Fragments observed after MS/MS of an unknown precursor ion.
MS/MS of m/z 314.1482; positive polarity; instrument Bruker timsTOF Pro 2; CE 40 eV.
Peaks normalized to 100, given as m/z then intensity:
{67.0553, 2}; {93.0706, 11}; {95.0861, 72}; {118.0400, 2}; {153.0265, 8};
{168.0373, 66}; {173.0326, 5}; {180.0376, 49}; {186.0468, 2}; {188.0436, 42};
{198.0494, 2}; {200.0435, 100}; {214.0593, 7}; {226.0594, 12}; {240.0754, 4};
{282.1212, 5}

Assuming [M+H]+, what neutral mass results? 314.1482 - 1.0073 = 313.1409 Da.
Against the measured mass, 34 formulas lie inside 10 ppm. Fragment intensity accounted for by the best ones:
C10H16FN9O2 -0.6 ppm, 100%
C15H18F3N3O +2.3 ppm, 100%
C13H15N9O +3.1 ppm, 99%
C14H23ClF3NO -3.5 ppm, 100%
Equal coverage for C15H18F3N3O and C10H16FN9O2 in the MS/MS; the formula we report is C15H18F3N3O (+2.3 ppm, RDBE 7).
Which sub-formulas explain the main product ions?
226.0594 C10H7F3N3+, loss of C5H12O
200.0435 C8H5F3N3+, loss of C7H14O
188.0436 C7H5F3N3+, loss of C8H14O
168.0373 C7H4F2N3+, loss of C8H15FO
95.0861 C7H11+, loss of C8H8F3N3O
This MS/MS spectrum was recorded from C1CCCCC(Nc2nc(C(F)(F)F)ccc2C#N)C1OC, which has the formula C15H18F3N3O.
